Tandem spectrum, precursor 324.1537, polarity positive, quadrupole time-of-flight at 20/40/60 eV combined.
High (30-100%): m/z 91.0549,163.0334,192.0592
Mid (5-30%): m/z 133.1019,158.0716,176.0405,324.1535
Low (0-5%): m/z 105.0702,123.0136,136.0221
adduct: [M+H]+
neutral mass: 323.1456
fragments: 192.0592 C9H10N3S+; 176.0405 C9H8N2S+; 163.0334 C8H7N2S+; 133.1019 C10H13+; 105.0702 C8H9+
formula: C19H21N3S
smiles: CCC(C)(NCc1cnc(-c2cccnc2)s1)c1ccccc1
